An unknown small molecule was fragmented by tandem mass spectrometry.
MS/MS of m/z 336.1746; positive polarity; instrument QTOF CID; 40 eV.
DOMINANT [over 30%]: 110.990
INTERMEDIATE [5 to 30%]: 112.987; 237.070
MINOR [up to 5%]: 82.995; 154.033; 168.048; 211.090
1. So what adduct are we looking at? [M+H]+
2. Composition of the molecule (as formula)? C17H25N3O2S
3. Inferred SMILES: CCCC1CC1NC(=O)N1CCCN(C(=O)c2cccs2)CC1
